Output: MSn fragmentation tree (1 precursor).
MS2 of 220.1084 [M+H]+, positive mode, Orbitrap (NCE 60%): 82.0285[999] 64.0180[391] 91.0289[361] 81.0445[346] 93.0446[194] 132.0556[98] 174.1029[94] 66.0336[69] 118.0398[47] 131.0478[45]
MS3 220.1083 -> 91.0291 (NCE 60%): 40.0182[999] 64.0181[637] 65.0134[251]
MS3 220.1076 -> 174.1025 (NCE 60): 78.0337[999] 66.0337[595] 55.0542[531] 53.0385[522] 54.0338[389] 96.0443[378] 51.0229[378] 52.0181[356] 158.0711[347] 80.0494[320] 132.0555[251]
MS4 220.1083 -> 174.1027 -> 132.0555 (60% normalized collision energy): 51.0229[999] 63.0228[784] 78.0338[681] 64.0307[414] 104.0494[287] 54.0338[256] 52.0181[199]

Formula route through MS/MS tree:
C11H14N3O2+ -(CH2O2)-> C10H12N3+ -(C3H6)-> C7H6N3+
1. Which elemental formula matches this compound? C11H13N3O2
2. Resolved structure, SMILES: CC(C)Cc1nnc2c(C(=O)O)cccn12
